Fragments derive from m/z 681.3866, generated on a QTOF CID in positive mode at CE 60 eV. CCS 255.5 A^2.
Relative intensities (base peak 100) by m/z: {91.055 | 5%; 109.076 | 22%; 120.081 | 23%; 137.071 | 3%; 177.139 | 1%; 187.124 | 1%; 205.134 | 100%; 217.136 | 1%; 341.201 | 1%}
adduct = [2M+H]+
neutral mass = 340.1899
fragments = 205.134 C12H17N2O+; 120.081 C8H10N+; 109.076 C6H9N2+; 91.055 C7H7+
diagnostic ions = 91.055 = benzyl/tropylium
formula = C19H24N4O2
rdbe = 10
smiles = C1CN(Cc2ccccc2)C(=O)C1N(C)C(=O)Cc1c(C)n[nH]c1C
name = N-(1-benzyl-2-oxopyrrolidin-3-yl)-2-(3,5-dimethyl-1H-pyrazol-4-yl)-N-methylacetamide
